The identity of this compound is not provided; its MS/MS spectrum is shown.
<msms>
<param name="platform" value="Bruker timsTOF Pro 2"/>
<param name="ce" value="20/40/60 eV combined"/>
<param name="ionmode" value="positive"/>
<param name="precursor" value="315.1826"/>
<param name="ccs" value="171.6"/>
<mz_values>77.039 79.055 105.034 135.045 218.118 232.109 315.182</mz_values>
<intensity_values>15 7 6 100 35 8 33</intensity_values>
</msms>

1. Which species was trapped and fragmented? [M+H]+
2. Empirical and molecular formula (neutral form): C17H22N4O2
3. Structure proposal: Cc1nc(C)n(CC2CCCN2Cc2cccc3c2OCO3)n1
